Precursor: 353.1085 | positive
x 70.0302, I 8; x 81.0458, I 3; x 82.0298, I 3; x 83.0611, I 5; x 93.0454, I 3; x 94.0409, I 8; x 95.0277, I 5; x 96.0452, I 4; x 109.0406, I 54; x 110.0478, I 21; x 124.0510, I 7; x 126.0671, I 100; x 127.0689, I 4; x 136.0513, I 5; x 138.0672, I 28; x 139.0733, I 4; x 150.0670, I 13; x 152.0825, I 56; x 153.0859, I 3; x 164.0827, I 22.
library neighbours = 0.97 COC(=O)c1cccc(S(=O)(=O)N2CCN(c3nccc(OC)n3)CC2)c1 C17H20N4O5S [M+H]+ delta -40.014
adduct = [M+H]+
neutral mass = 352.1005
formula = C15H17FN4O3S
fragments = 124.0510 C5H6N3O+, 83.0611 C4H7N2+
groups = methoxy, sulfonamide, benzene ring, piperazine, pyrimidine, aryl fluoride
smiles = c1cc(OC)nc(N2CCN(S(=O)(=O)c3cccc(F)c3)CC2)n1
instrument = Bruker timsTOF Pro 2
collision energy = 60 eV
ccs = 175.2
